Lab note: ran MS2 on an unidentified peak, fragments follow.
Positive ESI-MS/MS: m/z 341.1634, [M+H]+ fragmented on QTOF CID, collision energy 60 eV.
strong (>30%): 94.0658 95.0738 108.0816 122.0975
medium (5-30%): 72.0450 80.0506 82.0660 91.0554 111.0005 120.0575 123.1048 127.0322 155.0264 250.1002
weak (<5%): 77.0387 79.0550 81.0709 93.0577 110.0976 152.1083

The [M+H]+ assignment implies a neutral mass of 341.1634 - 1.0073 = 340.1561 Da.
Accurate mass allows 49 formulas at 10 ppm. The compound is C17H25ClN2O3 (+2.2 ppm, 6 rings plus double bonds).
Fragment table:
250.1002 C14H17ClNO+, loss of C3H9NO2
123.1048 C8H13N+, loss of C9H13ClNO3
122.0975 C8H12N+, loss of C9H14ClNO3
108.0816 C7H10N+, loss of C10H16ClNO3
95.0738 C6H9N+, loss of C11H17ClNO3
94.0658 C6H8N+, loss of C11H18ClNO3
91.0554 C7H7+, loss of C10H19ClN2O3
82.0660 C5H8N+, loss of C12H18ClNO3
80.0506 C5H6N+, loss of C12H20ClNO3
Give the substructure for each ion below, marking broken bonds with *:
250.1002 *CC1(*)CCCN(CCOc2ccc(Cl)cc2)C1
Candidate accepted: CN(C)C(=O)CC1(O)CCCN(CCOc2ccc(Cl)cc2)C1, C17H25ClN2O3.
